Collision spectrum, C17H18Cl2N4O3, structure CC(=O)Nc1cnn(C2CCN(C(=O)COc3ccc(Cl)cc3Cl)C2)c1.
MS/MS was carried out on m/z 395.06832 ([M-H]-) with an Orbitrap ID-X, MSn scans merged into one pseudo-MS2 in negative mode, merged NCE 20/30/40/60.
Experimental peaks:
moz: 44.99805 rel_int: 82; moz: 124.05133 rel_int: 311 annotation: C5H6N3O-; moz: 144.96191 rel_int: 56 annotation: C6H3Cl2-; moz: 146.93825 rel_int: 132; moz: 160.95626 rel_int: 273 annotation: C6H3Cl2O-; moz: 172.95682 rel_int: 79 annotation: C7H3Cl2O-; moz: 200.95126 rel_int: 1000 annotation: C8H3Cl2O2-; moz: 249.09815 rel_int: 117 annotation: C11H13N4O3-; moz: 395.06738 rel_int: 50 annotation: C17H17Cl2N4O3-
